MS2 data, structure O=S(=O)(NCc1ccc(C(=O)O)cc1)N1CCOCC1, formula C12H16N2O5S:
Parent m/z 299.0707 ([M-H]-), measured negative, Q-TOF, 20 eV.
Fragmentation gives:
150.0221 (I=8) [C4H8NO3S-]
165.0343 (I=100) [C4H9N2O3S-]
255.0818 (I=37) [C11H15N2O3S-]
299.0710 (I=76) [C12H15N2O5S-]
CCS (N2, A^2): 172.2
